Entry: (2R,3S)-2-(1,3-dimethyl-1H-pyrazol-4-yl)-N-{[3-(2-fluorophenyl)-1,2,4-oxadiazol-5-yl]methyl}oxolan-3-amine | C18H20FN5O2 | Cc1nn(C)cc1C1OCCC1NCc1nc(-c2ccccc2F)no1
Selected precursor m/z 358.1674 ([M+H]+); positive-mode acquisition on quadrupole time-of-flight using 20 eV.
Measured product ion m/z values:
strong (>30%): 164.1180 165.1026 176.1187 194.1288 328.1570 340.1576 358.1675
medium (5-30%): 97.0764 98.0606 109.0759 135.0917 137.0710 147.0919 162.1030 163.1100 174.1030 181.1217 191.1297 219.1248 262.0989
Ion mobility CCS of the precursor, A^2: 173.5
